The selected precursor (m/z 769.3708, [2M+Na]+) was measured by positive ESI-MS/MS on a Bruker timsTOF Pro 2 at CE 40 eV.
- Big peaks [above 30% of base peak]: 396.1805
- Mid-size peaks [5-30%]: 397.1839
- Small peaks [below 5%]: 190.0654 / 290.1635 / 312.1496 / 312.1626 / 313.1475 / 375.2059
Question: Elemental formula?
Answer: C19H24FN5O2
Question: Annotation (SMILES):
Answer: C1CC(C(=O)N2CCN(Cc3nc(C)no3)CC2)CN1c1ccccc1F
